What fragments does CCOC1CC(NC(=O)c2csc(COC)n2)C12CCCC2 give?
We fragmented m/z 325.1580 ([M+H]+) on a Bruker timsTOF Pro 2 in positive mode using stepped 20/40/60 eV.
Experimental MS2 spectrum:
77.0383 19
79.0540 100
91.0545 15
107.0857 54
125.0963 6
141.0121 19
153.1277 10
156.0118 83
173.0385 35
185.0382 12
279.1166 19
325.1586 39
CCS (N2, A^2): 178.8
